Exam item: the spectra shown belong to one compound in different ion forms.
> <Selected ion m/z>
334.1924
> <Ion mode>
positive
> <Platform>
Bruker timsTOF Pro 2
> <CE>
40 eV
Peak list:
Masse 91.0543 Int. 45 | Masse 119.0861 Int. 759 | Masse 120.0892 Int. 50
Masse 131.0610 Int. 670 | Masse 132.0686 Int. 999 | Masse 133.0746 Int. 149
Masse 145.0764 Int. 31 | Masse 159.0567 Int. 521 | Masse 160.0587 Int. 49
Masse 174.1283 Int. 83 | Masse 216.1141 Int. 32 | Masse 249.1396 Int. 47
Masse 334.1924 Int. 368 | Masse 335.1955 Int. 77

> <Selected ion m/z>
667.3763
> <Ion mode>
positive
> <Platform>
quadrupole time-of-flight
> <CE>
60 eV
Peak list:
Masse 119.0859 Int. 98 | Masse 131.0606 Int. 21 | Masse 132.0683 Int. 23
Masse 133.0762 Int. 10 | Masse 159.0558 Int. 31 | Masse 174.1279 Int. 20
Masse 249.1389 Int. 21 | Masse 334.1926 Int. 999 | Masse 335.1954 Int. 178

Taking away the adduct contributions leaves 333.1851 from 334.1924 as [M+H]+; 333.1845 from 667.3763 as [2M+H]+.
Formula	C21H23N3O
Fragments	from the [M+H]+ precursor, 174.1283 C12H16N+, 159.0567 C9H7N2O+, 132.0686 C8H8N2+, 131.0610 C8H7N2+, 119.0861 C9H11+
Smiles	Cc1ccc(CN(C(=O)Cc2c[nH]c3ncccc23)C2CC2)cc1C
